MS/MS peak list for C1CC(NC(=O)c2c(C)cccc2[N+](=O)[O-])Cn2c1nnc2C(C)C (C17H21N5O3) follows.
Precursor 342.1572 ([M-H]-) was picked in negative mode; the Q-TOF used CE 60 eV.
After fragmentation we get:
78.0364[0.16],106.0423[1.00],121.0772[0.18],123.0790[0.07],134.0722[0.06],146.0303[0.03],162.1025[0.06],200.0505[0.10]
Ion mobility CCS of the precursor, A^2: 184.4
